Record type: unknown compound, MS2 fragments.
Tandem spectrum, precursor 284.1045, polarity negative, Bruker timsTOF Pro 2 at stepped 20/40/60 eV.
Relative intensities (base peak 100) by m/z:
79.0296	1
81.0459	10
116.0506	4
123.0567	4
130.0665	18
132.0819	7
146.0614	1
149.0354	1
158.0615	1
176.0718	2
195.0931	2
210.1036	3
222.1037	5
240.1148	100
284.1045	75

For [M-H]- the neutral molecule weighs 284.1045 + 1.0073 = 285.1118.
Against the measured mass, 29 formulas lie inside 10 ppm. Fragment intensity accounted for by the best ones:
C15H15N3O3 +1.5 ppm, 100%
C12H16FN3O4 -2.5 ppm, 100%
C13H20NO4P -4.3 ppm, 99%
Equal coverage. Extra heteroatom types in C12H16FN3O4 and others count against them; C15H15N3O3 stands (+1.5 ppm, RDBE 10).
Breaking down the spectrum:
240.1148 C14H14N3O-, loss of carbon dioxide (CO2)
222.1037 C14H12N3-, loss of CH2O3
132.0819 C9H10N-, loss of C6H4N2O3
130.0665 C9H8N-, loss of C6H6N2O3
81.0459 C4H5N2-, loss of C11H9NO3
Bond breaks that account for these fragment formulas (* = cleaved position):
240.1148 *CC1CN(C(=O)c2n[nH]cc2C)c2ccccc21
132.0819 *CC1CN(*)c2ccccc21
130.0665 *CC1CN(*)c2ccccc21
81.0459 *c1n[nH]cc1C
Correct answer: Cc1c[nH]nc1C(=O)N1CC(CC(=O)O)c2ccccc21 with formula C15H15N3O3
